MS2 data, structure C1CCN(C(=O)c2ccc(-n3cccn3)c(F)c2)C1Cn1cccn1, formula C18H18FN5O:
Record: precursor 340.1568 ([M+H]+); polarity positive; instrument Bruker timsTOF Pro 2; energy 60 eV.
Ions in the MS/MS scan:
over 30%: 189.0465 161.0518 134.0410
5 to 30%: 133.0456 141.0456 135.0400 107.0297 108.0252
CCS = 182.0
